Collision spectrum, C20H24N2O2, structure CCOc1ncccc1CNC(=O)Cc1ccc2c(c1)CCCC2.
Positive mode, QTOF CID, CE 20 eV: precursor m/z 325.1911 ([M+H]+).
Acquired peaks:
108.0445 100 C6H6NO+
125.0713 40 C6H9N2O+
136.0761 34 C8H10NO+
145.1015 4 C11H13+
173.1327 2
190.1231 3 C12H16NO+
218.1546 3
252.1383 8
280.1335 2 C18H18NO2+
280.1692 2
297.1600 23 C18H21N2O2+
325.1911 86 C20H25N2O2+
